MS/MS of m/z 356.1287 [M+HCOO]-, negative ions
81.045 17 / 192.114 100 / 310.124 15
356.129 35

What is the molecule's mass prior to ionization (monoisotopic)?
311.1304
Formula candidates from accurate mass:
C14H21N3O3S (+0.4 ppm), C11H19F6NO2 (-4.8 ppm), C13H24Cl2FN3 (-8.5 ppm); 34 CHNOPSFCl formulas within 10 ppm
Top-ranked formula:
C14H21N3O3S
SMILES:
Cc1c(C(=O)NC2CCCC2)cnn1C1CCS(=O)(=O)C1
Instrument:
Bruker timsTOF Pro 2
CE:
stepped 20/40/60 eV
CCS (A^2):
186.0
